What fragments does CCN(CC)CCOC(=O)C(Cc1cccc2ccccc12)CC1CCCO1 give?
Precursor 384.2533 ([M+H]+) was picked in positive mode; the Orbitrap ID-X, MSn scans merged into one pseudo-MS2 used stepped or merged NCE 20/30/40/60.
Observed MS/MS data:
384.2533   24; 267.1378   10; 249.1274   13; 181.0647   6; 179.0854   8; 165.0698   5; 141.0696   20; 100.1119   100; 85.0645   13; 72.0805   15; 67.0540   4; 44.0494   9
